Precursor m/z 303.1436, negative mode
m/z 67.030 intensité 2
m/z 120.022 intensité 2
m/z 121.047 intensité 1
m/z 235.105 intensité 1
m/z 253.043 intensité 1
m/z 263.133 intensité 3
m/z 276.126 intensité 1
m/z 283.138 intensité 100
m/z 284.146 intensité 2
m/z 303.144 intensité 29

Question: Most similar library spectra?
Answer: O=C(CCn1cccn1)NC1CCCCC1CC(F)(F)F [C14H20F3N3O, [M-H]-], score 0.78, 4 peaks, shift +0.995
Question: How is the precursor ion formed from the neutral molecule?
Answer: [M-H]-
Question: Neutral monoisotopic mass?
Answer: 304.1511
Question: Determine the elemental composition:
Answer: C13H19F3N4O
Question: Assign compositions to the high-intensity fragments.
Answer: 283.138 C13H17F2N4O-
Question: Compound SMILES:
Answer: O=C(CCn1cccn1)NC1CCCN(CC(F)(F)F)C1
Question: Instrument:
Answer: Bruker timsTOF Pro 2
Question: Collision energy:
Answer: 20 eV
Question: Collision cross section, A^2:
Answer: 168.4
